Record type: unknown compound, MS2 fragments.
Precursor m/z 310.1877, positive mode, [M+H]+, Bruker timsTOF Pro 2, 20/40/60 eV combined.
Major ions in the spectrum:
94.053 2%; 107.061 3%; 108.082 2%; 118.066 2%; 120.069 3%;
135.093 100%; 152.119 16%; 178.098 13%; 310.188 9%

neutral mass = 309.1801
precursor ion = C14H24N5O3+
fragments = 178.098 C9H12N3O+, 152.119 C8H14N3+, 135.093 C8H11N2+, 120.069 C7H8N2+
formula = C14H23N5O3
rdbe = 6
groups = urea; carbamate; imidazole
smiles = CCOC(=O)NCCNC(=O)NCc1cn2c(n1)CCCC2
